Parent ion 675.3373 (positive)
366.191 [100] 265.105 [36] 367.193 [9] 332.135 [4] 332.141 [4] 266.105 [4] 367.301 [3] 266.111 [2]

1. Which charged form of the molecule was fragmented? [2M+Na]+
2. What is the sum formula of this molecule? C18H22N4O2
3. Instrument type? Bruker timsTOF Pro 2
4. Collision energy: 40 eV
5. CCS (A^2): 245.4
